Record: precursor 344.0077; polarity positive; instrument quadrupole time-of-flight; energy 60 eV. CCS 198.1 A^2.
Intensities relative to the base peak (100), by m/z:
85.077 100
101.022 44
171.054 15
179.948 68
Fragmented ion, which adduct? [M+H]+. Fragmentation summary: 85.077 C4H9N2+. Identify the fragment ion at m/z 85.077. C4H9N2+. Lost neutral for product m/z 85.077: C8H6BrNO2S. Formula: C12H14BrN3O2S. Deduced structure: CC1CNCCN1S(=O)(=O)c1cc(Br)cc(C#N)c1.
